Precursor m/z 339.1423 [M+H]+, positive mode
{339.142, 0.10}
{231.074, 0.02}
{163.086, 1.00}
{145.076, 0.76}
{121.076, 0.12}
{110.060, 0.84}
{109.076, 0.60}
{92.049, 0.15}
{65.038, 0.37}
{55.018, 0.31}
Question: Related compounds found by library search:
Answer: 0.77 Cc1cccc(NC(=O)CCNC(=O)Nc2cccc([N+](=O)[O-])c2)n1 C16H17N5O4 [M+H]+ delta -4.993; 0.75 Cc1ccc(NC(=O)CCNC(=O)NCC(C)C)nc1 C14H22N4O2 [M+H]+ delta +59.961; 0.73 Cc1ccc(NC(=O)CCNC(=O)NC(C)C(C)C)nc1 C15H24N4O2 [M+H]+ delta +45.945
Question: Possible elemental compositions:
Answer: C12H22F4O6 (-0.7 ppm), C8H21F3N6O3S (+0.7 ppm), C16H17F3N4O (-1.2 ppm), C11H23FN6OS2 (-2.5 ppm), C18H21ClF2N2 (-3.3 ppm); 29 CHNOPSFCl formulas within 5 ppm
Question: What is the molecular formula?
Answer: C16H17F3N4O
Question: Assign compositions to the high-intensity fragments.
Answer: 163.086 C9H11N2O+, 145.076 C9H9N2+, 109.076 C6H9N2+
Question: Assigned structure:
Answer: Cc1ccnc(NC(=O)CCn2nc(C(F)(F)F)cc2C2CC2)c1
Question: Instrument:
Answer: Orbitrap ID-X, MSn scans merged into one pseudo-MS2
Question: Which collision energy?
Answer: stepped or merged NCE 20/30/40/60
